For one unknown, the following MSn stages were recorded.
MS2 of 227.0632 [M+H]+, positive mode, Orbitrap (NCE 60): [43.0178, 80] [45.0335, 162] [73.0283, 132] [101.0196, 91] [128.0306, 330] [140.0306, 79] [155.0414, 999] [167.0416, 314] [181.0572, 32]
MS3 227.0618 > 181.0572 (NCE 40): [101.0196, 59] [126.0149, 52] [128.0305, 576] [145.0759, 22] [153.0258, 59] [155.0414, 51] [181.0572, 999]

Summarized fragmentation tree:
C10H9F2N2O2+ -(CH2O2)-> C9H7F2N2+
- Deduce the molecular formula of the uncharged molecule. C10H8F2N2O2
- Can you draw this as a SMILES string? O=C(O)CCn1cnc2cc(F)c(F)cc21
- Library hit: 3-(5,6-difluoro-1H-1,3-benzodiazol-1-yl)propanoic acid
